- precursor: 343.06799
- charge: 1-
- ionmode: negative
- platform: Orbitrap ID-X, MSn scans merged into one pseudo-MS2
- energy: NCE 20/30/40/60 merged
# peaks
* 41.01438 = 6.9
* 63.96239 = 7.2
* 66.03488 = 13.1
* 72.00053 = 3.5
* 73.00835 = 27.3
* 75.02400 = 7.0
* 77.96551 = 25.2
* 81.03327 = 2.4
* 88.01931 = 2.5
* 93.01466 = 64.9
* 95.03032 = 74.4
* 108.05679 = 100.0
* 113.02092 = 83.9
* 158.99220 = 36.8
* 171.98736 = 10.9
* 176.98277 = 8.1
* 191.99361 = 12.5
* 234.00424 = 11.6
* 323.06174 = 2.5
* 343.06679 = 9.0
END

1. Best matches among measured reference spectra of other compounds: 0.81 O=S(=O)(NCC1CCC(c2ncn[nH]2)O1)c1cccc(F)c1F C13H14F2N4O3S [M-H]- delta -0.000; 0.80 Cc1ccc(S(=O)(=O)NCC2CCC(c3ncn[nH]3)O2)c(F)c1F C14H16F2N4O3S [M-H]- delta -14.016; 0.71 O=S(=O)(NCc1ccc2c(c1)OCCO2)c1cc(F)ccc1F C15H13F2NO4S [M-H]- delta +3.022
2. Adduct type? [M-H]-
3. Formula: C13H14F2N4O3S
4. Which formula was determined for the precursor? C13H13F2N4O3S-
5. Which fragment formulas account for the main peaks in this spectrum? 113.02092 C6H3F2-; 108.05679 C5H6N3-; 95.03032 C6H4F-
6. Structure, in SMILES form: O=S(=O)(NCC1CCC(c2ncn[nH]2)O1)c1ccc(F)cc1F
